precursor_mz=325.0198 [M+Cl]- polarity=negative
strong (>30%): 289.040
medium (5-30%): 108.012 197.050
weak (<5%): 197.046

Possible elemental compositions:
C19H11ClO (+1.9 ppm), C11H15ClN2O3S (+4.2 ppm), C9H17ClF2N2S2 (+4.9 ppm), C7H19N2O4PS2 (-6.9 ppm), C12H8ClFN6 (+7.2 ppm); 64 CHNOPSFCl formulas within 10 ppm
Molecular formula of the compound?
C11H15ClN2O3S
Canonical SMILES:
C(C)S(=O)(=O)NCCNC(=O)c1ccc(Cl)cc1
Instrument:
Bruker timsTOF Pro 2
Which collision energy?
20 eV
CCS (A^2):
170.1
